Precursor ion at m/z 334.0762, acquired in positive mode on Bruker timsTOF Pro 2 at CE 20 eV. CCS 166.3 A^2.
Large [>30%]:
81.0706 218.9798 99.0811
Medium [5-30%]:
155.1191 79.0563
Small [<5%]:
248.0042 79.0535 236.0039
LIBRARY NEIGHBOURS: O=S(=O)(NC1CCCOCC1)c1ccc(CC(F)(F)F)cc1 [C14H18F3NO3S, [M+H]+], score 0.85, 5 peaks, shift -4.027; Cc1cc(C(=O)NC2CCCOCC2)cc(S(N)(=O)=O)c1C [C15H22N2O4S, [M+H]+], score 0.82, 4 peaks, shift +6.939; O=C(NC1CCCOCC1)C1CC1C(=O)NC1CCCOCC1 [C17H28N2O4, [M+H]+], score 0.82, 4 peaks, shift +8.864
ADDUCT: [M+H]+
NEUTRAL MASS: 333.0705
CANDIDATE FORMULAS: C10H17F2NO7S (-1.4 ppm), C14H9F6N3 (-3.4 ppm), C13H19NO5S2 (-4.6 ppm), C10H13F5N3O2P (+7.1 ppm); 77 CHNOPSFCl formulas within 10 ppm
FORMULA: C13H19NO5S2
FRAGMENTS: 218.9798 C7H7O4S2+; 99.0811 C6H11O+; 81.0706 C6H9+
SMILES: CS(=O)(=O)c1ccccc1S(=O)(=O)NC1CCCOCC1
